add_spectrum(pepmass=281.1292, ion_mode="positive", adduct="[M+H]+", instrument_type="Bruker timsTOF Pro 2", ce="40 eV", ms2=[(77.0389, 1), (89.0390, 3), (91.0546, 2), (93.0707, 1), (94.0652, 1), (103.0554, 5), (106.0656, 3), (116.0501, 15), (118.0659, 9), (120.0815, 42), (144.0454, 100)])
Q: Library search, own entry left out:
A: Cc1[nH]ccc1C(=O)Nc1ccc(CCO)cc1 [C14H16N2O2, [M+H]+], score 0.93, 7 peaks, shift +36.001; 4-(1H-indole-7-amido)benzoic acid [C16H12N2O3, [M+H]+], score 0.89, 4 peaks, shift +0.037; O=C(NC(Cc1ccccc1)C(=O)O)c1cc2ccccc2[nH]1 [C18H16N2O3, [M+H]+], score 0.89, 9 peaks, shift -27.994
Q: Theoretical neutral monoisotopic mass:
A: 280.1212
Q: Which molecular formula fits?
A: C17H16N2O2
Q: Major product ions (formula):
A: 144.0454 C9H6NO+, 120.0815 C8H10N+, 118.0659 C8H8N+, 116.0501 C8H6N+, 103.0554 C8H7+
Q: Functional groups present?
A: amide, alcohol, benzene ring, indole
Q: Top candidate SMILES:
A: O=C(Nc1ccc(CCO)cc1)c1c[nH]c2ccccc12
